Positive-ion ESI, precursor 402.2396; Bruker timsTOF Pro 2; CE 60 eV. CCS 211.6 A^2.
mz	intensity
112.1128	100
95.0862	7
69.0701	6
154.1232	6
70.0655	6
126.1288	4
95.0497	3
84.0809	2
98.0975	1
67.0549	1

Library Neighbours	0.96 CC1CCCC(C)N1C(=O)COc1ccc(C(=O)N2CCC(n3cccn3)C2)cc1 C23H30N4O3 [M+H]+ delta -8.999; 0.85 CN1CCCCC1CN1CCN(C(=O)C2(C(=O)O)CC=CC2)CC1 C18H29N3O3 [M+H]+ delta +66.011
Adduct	[M+H]+
Formula	C22H31N3O4
Fragments	154.1232 C9H16NO+; 112.1128 C7H14N+; 95.0862 C7H11+; 70.0655 C4H8N+; 69.0701 C5H9+
Groups	amide, benzene ring, piperidine
Smiles	CC1CCCC(C)N1C(=O)COc1ccc(C(=O)NC2(CC(N)=O)CCC2)cc1
